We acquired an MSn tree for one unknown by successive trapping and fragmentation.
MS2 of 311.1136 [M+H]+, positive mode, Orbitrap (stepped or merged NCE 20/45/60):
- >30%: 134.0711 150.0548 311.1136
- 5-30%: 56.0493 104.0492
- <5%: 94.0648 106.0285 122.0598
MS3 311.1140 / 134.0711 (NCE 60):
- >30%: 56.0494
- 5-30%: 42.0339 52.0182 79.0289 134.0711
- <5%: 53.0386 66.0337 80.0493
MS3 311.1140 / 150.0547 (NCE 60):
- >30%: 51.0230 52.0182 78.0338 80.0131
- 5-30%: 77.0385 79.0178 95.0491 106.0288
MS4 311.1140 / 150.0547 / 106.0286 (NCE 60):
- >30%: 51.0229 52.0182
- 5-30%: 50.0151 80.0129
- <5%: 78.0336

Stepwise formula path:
C16H15N4O3+, minus C9H7NO3 gives C7H8N3+
C16H15N4O3+, minus C8H7N3O gives C8H8NO2+, minus C2H4O gives C6H4NO+
MolecularFormula: C16H14N4O3. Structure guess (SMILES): Cc1cn2nc(C(=O)Nc3ccc4c(c3)OCCO4)ccc2n1.
